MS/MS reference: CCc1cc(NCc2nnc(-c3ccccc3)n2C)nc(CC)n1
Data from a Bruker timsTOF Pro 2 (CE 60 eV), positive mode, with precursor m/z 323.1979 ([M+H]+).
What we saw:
strong (>30%): [118.0655 [C8H8N+] / 164.1187 [C9H14N3+]]
medium (5-30%): [77.0392 [C6H5+] / 103.0549 / 122.0843 [C7H10N2+] / 149.0952 [C8H11N3+] / 160.0874 [C9H10N3+] / 172.0870 [C10H10N3+]]
weak (<5%): [82.0658 / 91.0550 / 109.0768 [C6H9N2+] / 121.0763 [C7H9N2+]]
